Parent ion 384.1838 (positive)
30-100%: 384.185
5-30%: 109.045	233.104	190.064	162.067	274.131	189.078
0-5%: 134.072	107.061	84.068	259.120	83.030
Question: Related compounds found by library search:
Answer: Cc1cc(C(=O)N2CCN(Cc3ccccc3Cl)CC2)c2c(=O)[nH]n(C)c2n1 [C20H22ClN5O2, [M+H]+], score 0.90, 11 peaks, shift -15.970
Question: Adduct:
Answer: [M+H]+
Question: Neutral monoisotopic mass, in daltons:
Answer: 383.1758
Question: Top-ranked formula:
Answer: C20H22FN5O2
Question: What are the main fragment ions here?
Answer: 274.131 C13H16N5O2+, 233.104 C11H13N4O2+, 109.045 C7H6F+
Question: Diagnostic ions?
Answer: 109.045 = fluorobenzyl
Question: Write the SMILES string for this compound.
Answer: Cc1cc(C(=O)N2CCN(Cc3cccc(F)c3)CC2)c2c(=O)[nH]n(C)c2n1
Question: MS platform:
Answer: Bruker timsTOF Pro 2
Question: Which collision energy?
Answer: stepped 20/40/60 eV
Question: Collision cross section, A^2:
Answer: 189.9
